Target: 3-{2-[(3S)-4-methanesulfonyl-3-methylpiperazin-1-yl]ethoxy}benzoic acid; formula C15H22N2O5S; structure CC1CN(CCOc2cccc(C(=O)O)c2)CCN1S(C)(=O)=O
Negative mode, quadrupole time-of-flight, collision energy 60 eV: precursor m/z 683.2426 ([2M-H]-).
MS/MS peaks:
[pic 78.987 / 16 = CH3O2S- | pic 93.035 / 14 = C6H5O- | pic 263.141 / 4 = C14H19N2O3- | pic 341.118 / 100 = C15H21N2O5S-]
